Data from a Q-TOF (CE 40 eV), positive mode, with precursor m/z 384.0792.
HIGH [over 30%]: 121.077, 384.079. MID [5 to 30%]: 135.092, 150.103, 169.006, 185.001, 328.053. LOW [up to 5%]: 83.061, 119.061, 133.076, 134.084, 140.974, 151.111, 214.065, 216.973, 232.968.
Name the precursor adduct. [M+H]+. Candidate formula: C16H18ClN3O4S. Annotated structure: O=S(=O)(NCC1CCn2ccnc2C1)c1cc2c(cc1Cl)OCCO2.
